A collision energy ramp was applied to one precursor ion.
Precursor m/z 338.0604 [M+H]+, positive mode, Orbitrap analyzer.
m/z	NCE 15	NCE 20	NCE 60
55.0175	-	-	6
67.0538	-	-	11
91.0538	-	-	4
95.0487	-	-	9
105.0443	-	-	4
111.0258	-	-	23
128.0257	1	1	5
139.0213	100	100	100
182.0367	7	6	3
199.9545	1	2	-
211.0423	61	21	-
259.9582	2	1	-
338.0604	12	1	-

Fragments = 211.0423 C10H11O3S+, 139.0213 C7H7OS+, 111.0258 C6H7S+
Formula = C16H16ClNO3S
Smiles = Cc1ccc(S(=O)(=O)CCC(=O)Nc2ccc(Cl)cc2)cc1
